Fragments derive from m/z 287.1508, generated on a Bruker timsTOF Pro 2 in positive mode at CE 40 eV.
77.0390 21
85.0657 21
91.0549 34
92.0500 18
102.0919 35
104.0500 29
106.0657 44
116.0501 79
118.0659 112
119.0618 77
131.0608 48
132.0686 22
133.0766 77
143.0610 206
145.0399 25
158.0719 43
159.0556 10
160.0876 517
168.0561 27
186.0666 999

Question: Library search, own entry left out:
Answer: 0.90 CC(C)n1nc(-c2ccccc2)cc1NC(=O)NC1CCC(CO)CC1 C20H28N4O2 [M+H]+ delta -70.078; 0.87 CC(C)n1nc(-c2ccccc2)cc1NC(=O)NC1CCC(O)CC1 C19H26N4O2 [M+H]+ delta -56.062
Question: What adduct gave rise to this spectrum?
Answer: [M+H]+
Question: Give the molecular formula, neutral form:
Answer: C15H18N4O2
Question: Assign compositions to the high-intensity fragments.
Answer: 186.0666 C10H8N3O+, 160.0876 C9H10N3+, 158.0719 C9H8N3+, 143.0610 C9H7N2+, 102.0919 C5H12NO+
Question: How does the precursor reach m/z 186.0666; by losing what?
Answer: C5H11NO
Question: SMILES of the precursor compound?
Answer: C1(CNC(=O)Nc2ccn(-c3ccccc3)n2)CCOC1
